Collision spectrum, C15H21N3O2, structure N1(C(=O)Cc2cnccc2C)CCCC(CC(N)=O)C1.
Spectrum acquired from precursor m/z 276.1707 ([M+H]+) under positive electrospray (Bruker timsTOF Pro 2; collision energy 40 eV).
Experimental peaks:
Peak m/z | Rel. Int.
:--- | :---
77.0398 | 0.08
79.0557 | 0.07
80.0508 | 0.02
81.0707 | 0.03
83.0499 | 0.07
84.0816 | 0.05
98.0970 | 0.02
106.0656 | 1.00
108.0810 | 0.10
109.0655 | 0.05
120.0811 | 0.12
126.0919 | 0.90
134.0608 | 0.79
143.1191 | 0.04
152.0721 | 0.06
163.0869 | 0.10
Ion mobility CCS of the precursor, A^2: 163.4
